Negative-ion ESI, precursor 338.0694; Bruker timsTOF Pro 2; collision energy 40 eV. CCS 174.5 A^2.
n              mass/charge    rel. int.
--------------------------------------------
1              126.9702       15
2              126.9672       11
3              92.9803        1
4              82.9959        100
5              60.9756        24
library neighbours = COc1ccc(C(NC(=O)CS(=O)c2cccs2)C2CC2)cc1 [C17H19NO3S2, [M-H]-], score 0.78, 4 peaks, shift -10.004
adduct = [M-H]-
neutral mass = 339.0763
candidate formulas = C7H20F2N5O2PS2 (+0.8 ppm), C16H18FNO2S2 (+1.1 ppm), C10H15ClFN5O5 (+6.2 ppm); 85 CHNOPSFCl formulas within 10 ppm
formula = C16H18FNO2S2
smiles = CC(C)C(NC(=O)CS(=O)c1cccs1)c1ccc(F)cc1
